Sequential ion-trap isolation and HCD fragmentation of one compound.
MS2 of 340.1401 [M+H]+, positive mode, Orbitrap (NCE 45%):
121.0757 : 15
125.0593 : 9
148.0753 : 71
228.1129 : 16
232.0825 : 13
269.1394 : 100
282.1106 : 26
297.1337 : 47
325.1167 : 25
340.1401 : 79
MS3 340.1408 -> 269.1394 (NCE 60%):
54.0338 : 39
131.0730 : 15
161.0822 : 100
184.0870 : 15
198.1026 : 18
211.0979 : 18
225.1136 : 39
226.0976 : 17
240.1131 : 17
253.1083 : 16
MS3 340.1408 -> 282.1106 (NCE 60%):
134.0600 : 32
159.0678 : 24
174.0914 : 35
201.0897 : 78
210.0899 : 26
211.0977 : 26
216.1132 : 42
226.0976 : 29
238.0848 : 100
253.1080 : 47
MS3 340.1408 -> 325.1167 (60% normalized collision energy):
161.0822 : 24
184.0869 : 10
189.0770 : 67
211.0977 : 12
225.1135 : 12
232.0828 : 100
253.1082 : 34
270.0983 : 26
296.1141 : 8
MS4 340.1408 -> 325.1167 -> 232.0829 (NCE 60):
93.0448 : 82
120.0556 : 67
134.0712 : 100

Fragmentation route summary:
C17H18N5O3+ -(CH3)-> C16H15N5O3+ -(C6H5O)-> C10H10N5O2+
formula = C17H17N5O3
smiles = COc1cccc(-n2c(C)c(C)n3c4c(=O)[nH]c(=O)n(C)c4nc23)c1
